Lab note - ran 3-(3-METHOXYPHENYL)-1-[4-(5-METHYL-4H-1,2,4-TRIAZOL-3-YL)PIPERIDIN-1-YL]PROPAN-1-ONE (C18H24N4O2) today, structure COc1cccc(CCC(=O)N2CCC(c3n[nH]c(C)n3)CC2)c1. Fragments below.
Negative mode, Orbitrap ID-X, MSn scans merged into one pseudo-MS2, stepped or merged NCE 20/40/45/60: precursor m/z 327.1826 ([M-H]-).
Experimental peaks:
- 41.0144;22
- 95.0489;32 (C4H5N3-)
- 108.0568;230 (C5H6N3-)
- 121.0646;63 (C6H7N3-)
- 134.0725;48 (C7H8N3-)
- 135.0677;25 (C6H7N4-)
- 136.0879;21 (C7H10N3-)
- 163.0991;247 (C8H11N4-)
- 165.1142;1000 (C8H13N4-)
- 327.1812;132 (C18H23N4O2-)
